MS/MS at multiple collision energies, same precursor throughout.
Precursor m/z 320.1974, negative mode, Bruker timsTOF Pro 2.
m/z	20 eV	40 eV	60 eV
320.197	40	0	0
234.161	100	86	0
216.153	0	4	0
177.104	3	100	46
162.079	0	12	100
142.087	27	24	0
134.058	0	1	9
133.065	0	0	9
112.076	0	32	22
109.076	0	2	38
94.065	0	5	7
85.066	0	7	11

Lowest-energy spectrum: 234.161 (C13H20N3O-) on top. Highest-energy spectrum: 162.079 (C9H10N2O-) on top.
adduct	[M-H]-
formula	C17H27N3O3
smiles	Cc1nn(C)c(C)c1CC(C)C(=O)N(CC(C)C(=O)O)C1CC1
